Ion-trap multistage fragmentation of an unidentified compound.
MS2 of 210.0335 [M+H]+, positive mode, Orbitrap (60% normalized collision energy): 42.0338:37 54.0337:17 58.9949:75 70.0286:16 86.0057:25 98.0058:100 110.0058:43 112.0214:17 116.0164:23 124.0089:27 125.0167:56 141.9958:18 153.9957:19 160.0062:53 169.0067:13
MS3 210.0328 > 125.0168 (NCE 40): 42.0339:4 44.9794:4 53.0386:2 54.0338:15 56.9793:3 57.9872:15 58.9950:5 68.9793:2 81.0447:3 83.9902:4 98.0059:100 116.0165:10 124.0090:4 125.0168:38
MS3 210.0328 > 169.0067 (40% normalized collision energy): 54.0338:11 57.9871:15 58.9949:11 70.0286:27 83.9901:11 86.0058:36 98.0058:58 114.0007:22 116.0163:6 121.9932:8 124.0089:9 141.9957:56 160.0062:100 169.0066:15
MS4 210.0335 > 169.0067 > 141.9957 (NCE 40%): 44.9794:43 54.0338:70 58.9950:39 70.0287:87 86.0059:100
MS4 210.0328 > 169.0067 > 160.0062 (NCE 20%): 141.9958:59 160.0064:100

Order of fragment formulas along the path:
C8H8N3O2S+ -(C2H3N)-> C6H5N2O2S+ -(CHN)-> C5H4NO2S+
formula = C8H7N3O2S
smiles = c1c(-c2ncc(C(=O)O)s2)cnn1C
